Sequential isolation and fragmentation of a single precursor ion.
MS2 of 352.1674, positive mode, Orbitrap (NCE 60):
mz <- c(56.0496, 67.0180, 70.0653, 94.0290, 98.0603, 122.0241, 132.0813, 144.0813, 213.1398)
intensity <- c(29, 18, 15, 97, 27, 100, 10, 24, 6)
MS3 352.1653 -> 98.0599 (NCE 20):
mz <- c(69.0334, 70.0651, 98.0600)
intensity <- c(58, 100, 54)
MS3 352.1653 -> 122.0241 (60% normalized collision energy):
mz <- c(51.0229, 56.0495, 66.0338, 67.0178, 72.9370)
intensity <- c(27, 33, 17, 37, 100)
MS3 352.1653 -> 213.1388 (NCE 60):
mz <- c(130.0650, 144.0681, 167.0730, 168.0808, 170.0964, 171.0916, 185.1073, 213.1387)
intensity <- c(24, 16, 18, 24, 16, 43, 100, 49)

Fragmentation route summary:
C20H22N3O3+ -(C15H14N2O2)-> C5H8NO+
C20H22N3O3+ -(C14H18N2O)-> C6H4NO2+
C20H22N3O3+ -(C6H5NO3)-> C14H17N2+
Adduct: [M+H]+
Formula: C20H21N3O3
Smiles: O=C1CCCN1CCC1CN(C(=O)c2cc[nH]c(=O)c2)c2ccccc21
